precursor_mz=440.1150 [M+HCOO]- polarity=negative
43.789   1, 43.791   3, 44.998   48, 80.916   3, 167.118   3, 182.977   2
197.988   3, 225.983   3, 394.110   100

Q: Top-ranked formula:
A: C19H23Cl2N3O2
Q: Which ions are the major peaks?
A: 394.110 C19H22Cl2N3O2-; 197.988 C9H6Cl2N-
Q: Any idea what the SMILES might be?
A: c1cc(Cl)c(Cl)c2c1C(NC(=O)N1CCCCC1C1CNC(=O)C1)CC2
Q: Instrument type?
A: Orbitrap ID-X
Q: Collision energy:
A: 20% (normalized)
